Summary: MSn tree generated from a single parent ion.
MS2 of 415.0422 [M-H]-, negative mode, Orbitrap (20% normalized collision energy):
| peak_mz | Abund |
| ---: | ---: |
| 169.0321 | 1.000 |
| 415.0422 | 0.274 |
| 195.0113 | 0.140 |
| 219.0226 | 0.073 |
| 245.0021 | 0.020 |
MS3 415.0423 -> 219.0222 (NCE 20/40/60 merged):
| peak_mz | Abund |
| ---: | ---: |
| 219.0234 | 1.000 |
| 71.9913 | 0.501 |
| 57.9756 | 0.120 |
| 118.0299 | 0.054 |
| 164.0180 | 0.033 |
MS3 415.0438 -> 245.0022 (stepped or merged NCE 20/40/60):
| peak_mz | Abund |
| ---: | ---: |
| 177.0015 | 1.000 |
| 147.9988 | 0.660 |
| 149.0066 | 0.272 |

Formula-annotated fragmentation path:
C19H15N2O5S2- -(C9H8O3S)-> C10H7N2O2S-
C19H15N2O5S2- -(C8H10O2S)-> C11H5N2O3S-
1. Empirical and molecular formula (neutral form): C19H16N2O5S2
2. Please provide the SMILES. c1(NC(=O)CS(=O)(=O)c2ccc(C)cc2)nc(-c2ccc3c(c2)OCO3)cs1
